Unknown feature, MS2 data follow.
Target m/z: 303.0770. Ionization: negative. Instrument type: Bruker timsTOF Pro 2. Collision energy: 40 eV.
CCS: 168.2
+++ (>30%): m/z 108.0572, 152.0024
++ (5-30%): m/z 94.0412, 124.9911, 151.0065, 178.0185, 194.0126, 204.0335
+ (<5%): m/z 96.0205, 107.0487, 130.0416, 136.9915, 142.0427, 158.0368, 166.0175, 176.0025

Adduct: [M-H]-
Neutral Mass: 304.0839
Precursor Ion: C13H12ClN6O-
Fragments: 178.0185 C8H5ClN3-, 152.0024 C6H3ClN3-, 108.0572 C5H6N3-
Formula: C13H13ClN6O
Rdbe: 10
Groups: aniline nitrogen, nitrile, pyridine, aryl chloride
Smiles: c1cc(Cl)c(C#N)nc1NCC1CCC(c2ncn[nH]2)O1
